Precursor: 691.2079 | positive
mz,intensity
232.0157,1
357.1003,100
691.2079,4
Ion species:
[2M+Na]+
State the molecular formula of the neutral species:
C15H18N4O3S
Double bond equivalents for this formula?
9
Instrument:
Bruker timsTOF Pro 2
Which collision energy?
20 eV
CCS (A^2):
265.5
